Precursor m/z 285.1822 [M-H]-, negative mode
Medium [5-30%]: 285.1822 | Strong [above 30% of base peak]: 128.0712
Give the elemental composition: C14H26N2O4
Groups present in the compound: carboxylic acid; methoxy; urea; pyrrolidine
Inferred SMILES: COC(CC)(CC)CNC(=O)N1CCC(C)(C(=O)O)C1
Name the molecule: 1-[(2-ethyl-2-methoxybutyl)carbamoyl]-3-methylpyrrolidine-3-carboxylic acid
Instrument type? Orbitrap ID-X
Energy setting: 15% (normalized)
